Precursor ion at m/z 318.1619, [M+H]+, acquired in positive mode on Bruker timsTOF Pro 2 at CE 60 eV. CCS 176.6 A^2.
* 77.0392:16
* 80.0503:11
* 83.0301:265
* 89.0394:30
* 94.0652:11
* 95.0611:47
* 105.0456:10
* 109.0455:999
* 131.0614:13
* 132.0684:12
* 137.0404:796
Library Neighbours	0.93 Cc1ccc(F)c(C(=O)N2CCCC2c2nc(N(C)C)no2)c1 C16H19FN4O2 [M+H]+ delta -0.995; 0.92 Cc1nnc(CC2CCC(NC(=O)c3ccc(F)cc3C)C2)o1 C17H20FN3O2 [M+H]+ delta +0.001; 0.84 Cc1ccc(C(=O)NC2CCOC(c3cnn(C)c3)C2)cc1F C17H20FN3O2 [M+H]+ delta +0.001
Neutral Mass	317.1540
Formula	C17H20FN3O2
Groups	amide; alcohol; benzene ring; pyrrolidine; pyrazole; aryl fluoride
Name	[(3S,4R)-1-(2-fluoro-3-methylbenzoyl)-4-(1-methyl-1H-pyrazol-4-yl)pyrrolidin-3-yl]methanol
Smiles	Cc1cccc(C(=O)N2CC(CO)C(c3cnn(C)c3)C2)c1F
